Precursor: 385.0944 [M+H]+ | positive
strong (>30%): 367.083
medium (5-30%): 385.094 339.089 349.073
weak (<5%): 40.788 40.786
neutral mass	384.0870
candidate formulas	C12H21ClN4O6S (+0.2 ppm), C18H13FN4O5 (+0.3 ppm), C13H14ClFN8O3 (+2.6 ppm), C15H14F2N4O6 (-2.6 ppm), C18H16ClF3N2O2 (+4.9 ppm); 91 CHNOPSFCl formulas within 5 ppm
formula	C18H13FN4O5
precursor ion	C18H14FN4O5+
fragments	367.083 C18H12FN4O4+, 349.073 C18H10FN4O3+, 339.089 C17H12FN4O3+
smiles	O=C(O)c1ccc(Nc2nc(Nc3ccc(O)c(C(=O)O)c3)ncc2F)cc1
instrument	Orbitrap ID-X
collision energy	NCE 30%
